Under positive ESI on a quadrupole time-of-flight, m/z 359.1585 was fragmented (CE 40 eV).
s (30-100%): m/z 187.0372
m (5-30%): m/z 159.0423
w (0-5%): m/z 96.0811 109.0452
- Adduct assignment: [M+H]+
- Formulas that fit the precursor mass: C14H22F4N2O4 (-1.0 ppm), C17H21F3N2O3 (+2.2 ppm), C14H26Cl2F2N4 (+2.7 ppm); 74 CHNOPSFCl formulas within 10 ppm
- Formula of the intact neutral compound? C17H21F3N2O3
- Loss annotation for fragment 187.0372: C8H16N2O2
- Structure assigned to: 2-{3-hydroxy-1-[2-methyl-4-(trifluoromethyl)benzoyl]piperidin-3-yl}-N-methylacetamide
- Structure, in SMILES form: CNC(=O)CC1(O)CCCN(C(=O)c2ccc(C(F)(F)F)cc2C)C1
